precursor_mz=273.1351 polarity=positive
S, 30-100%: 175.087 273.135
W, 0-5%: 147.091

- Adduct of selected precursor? [M+H]+
- Monoisotopic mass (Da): 272.1273
- Possible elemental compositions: C14H16N4O2 (+1.8 ppm), C13H21ClN2O2 (-4.9 ppm), C7H21FN6S2 (+9.2 ppm), C8H21ClN4O4 (+9.9 ppm); 20 CHNOPSFCl formulas within 10 ppm
- Which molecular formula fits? C14H16N4O2
- Which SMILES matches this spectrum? CCc1noc(CNc2ccc3c(c2)CCNC3=O)n1
- Instrument: Bruker timsTOF Pro 2
- Energy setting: 20 eV
- CCS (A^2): 169.1
